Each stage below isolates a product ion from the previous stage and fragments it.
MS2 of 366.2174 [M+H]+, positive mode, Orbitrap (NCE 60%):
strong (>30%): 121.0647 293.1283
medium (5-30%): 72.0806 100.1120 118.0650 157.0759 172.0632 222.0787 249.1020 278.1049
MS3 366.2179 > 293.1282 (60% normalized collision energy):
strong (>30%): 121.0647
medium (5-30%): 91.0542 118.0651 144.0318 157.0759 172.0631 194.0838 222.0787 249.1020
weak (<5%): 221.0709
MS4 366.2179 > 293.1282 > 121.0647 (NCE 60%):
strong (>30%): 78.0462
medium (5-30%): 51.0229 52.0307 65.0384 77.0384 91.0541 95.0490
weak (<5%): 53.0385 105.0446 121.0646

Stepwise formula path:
C22H28N3O2+ -(C4H11N)-> C18H17N2O2+ -(C10H8N2O)-> C8H9O+
1. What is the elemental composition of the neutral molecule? C22H27N3O2
2. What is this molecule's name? Caroverine
3. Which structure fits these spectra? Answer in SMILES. CCN(CC)CCn1c(=O)c(Cc2ccc(OC)cc2)nc2ccccc21
